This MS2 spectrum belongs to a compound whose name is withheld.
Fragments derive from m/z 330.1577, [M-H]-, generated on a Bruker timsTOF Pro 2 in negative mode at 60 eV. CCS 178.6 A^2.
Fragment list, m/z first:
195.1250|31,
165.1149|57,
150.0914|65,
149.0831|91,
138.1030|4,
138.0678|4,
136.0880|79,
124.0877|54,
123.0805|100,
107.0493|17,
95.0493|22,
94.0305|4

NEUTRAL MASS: 331.1644
FORMULA: C16H21N5O3
RDBE: 9
GROUPS: amide; pyridine; morpholine
NAME: 1-{2-oxo-2-[2-(3-propyl-1H-1,2,4-triazol-5-yl)morpholin-4-yl]ethyl}-1,2-dihydropyridin-2-one
SMILES: CCCc1n[nH]c(C2CN(C(=O)Cn3ccccc3=O)CCO2)n1
